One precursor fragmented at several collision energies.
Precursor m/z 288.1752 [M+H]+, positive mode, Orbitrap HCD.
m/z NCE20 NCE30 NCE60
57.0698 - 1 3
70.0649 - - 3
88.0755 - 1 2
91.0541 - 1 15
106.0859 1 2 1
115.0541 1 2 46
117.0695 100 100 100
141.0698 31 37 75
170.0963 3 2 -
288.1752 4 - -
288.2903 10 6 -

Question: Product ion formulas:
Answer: 141.0698 C11H9+; 117.0695 C9H9+; 115.0541 C9H7+; 91.0541 C7H7+
Question: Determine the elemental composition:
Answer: C21H21N
Question: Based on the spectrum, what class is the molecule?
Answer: Benzenoids > Naphthalenes
Question: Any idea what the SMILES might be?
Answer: CN(CC=Cc1ccccc1)Cc1cccc2ccccc12
Question: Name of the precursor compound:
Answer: Naftifine
